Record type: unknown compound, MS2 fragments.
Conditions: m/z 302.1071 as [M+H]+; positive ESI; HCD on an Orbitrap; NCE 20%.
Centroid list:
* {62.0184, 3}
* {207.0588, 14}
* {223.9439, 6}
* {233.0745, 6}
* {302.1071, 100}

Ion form [M+H]+; neutral M computed as 302.1071 - 1.0073 = 301.0998.
Only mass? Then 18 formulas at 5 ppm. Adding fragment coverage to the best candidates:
C8H14F3N5O4 +0.1 ppm, 69%
C14H15N5OS +0.3 ppm, 78%
C9H18F2N3O4P -1.6 ppm, 69%
C13H17ClFN3O2 +1.6 ppm, 69%
C11H16FN5O2S -3.5 ppm, 78%
Tied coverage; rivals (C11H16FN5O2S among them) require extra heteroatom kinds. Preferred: C14H15N5OS, +0.3 ppm, RDBE 10.
Subformula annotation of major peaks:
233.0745 C12H13N2OS+, loss of C2H3N3
207.0588 C10H11N2OS+, loss of C4H5N3
Substructures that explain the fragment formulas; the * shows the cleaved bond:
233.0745 *C1CN(c2nc3c(OC)ccc(C)c3s2)C1
The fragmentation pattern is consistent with COc1ccc(C)c2sc(N3CC(n4nccn4)C3)nc12, formula C14H15N5OS.
